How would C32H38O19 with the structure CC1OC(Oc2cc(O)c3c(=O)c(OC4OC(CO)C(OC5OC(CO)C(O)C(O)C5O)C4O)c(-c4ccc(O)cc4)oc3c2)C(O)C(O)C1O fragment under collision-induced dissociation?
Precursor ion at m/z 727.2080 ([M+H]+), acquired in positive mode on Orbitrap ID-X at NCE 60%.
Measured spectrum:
strong (>30%): 287.055
medium (5-30%): 85.028
weak (<5%): 57.033 69.033 73.028 97.028 121.028 153.018
